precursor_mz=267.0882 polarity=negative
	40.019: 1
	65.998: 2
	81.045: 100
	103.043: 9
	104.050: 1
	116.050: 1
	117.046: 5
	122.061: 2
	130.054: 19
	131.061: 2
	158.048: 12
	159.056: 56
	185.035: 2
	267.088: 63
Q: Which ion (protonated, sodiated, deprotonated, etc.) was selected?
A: [M-H]-
Q: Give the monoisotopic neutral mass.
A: 268.0960
Q: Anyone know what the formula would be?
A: C14H12N4O2
Q: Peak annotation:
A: 159.056 C9H7N2O-, 158.048 C9H6N2O-, 130.054 C8H6N2-, 103.043 C7H5N-, 81.045 C4H5N2-
Q: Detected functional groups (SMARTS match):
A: amide, benzene ring, pyrazole
Q: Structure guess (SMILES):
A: Cc1[nH]ncc1C(=O)Nc1cccc(-c2cnco2)c1
Q: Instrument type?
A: Orbitrap ID-X, MSn scans merged into one pseudo-MS2
Q: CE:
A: merged NCE 20/30/40/60
